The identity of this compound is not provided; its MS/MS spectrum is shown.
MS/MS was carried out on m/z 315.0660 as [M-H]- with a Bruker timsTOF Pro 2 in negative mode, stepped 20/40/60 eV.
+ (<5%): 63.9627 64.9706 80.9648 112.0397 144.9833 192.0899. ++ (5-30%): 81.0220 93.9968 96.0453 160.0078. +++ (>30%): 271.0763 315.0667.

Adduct [M-H]- -> M = 315.0660 + 1.0073 = 316.0733 Da
Elemental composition C12H16N2O6S (+1.2 ppm, RDBE 6), picked from 76 formulas within 10 ppm.
Fragment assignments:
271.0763 C11H15N2O4S-, loss of carbon dioxide (CO2)
160.0078 C5H6NO3S-, loss of C7H9NO3
96.0453 C5H6NO-, loss of C7H9NO5S
93.9968 CH4NO2S-, loss of C11H11NO4
81.0220 C4H3NO-, loss of C8H12NO5S
63.9627 O2S-, loss of C12H15N2O4
The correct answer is 3-methyl-1-[5-(methylsulfamoyl)furan-2-carbonyl]pyrrolidine-3-carboxylic acid, C12H16N2O6S, SMILES CNS(=O)(=O)c1ccc(C(=O)N2CCC(C)(C(=O)O)C2)o1.
